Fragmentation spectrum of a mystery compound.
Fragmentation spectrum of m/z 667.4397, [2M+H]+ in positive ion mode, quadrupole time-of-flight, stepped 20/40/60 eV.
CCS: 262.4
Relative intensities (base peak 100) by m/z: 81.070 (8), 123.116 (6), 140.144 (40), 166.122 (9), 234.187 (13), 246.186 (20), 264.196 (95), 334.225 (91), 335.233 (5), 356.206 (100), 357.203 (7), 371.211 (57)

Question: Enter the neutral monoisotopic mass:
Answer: 333.2165
Question: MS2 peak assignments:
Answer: 334.225 C17H28N5O2+, 246.186 C16H24NO+, 140.144 C9H18N+
Question: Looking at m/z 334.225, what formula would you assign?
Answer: C17H28N5O2+
Question: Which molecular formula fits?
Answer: C17H27N5O2
Question: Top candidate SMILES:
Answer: O=C(CC1(n2cnnn2)CCOCC1)NC1CC1C1CCCCC1
